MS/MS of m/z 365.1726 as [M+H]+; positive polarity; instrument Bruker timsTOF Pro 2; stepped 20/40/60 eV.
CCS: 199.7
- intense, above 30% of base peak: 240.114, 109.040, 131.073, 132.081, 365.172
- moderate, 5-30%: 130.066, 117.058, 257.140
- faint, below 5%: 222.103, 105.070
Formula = C19H20N6O2
Groups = amide; benzene ring; pyrazole
Smiles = Cc1cc(C(=O)NCc2ccc3c(c2)CN(C(=O)c2cc(C)n[nH]2)C3)[nH]n1
